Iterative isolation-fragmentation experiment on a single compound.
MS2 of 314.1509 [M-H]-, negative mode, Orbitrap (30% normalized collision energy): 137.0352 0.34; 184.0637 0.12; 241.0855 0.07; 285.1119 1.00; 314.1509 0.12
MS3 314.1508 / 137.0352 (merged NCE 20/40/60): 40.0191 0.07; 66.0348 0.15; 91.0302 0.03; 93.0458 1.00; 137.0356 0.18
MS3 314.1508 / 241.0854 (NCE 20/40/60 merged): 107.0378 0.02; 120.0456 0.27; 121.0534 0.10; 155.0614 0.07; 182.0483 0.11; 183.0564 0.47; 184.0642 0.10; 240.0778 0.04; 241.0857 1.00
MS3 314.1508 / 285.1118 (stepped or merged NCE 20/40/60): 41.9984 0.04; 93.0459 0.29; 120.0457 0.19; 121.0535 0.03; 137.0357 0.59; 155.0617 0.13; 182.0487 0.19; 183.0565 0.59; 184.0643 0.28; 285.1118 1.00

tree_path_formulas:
C17H20N3O3-, minus C4H9O gives C13H11N3O2-
C17H20N3O3-, minus C2H5 gives C15H15N3O3-
1. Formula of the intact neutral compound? C17H21N3O3
2. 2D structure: CCOc1ccc(Nc2ncccc2C(=O)NCC(C)O)cc1
